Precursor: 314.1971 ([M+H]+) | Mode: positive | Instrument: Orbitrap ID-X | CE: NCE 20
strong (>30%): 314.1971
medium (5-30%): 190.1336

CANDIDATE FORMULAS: C17H23N5O (-1.4 ppm), C12H23F4N5 (+2.8 ppm), C16H27NO5 (+2.9 ppm); 8 CHNOPSFCl formulas within 5 ppm
FORMULA: C17H23N5O
FRAGMENTS: 190.1336 C11H16N3+
SMILES: Cc1nc(C2CC2)nc(N2CCN(Cc3cocn3)CC2)c1C
